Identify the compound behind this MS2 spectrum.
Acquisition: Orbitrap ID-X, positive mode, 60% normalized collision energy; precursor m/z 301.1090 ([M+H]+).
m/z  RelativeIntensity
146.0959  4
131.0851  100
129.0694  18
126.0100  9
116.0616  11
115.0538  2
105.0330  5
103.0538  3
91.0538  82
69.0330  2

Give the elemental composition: C17H17ClN2O. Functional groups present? urea, benzene ring, pyrrolidine, aryl chloride. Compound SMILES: O=C(Nc1ccc(Cl)cc1)N1CCC(c2ccccc2)C1.
